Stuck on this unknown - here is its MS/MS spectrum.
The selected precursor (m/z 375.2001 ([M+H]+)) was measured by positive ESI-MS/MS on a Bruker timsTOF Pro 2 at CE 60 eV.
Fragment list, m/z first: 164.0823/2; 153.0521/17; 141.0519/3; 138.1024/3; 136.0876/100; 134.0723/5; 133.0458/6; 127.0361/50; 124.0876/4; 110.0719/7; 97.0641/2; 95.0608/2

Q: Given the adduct [M+H]+, what is the neutral mass? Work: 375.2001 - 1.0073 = 374.1928 Da.
formula_candidates=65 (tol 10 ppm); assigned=C20H24F2N4O; error=+2.7 ppm; rdbe=10
My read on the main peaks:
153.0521 C9H7F2+, loss of C11H18N4O
141.0519 C8H7F2+, loss of C12H18N4O
138.1024 C7H12N3+, loss of C13H13F2NO
127.0361 C7H5F2+, loss of C13H20N4O
Structural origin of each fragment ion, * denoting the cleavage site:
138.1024 *C1CCc2nnc(C)n2C1
With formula C20H24F2N4O, the structure that explains the spectrum is Cc1nnc2n1CC(C(=O)NCC1(c3cccc(F)c3F)CCCC1)CC2.
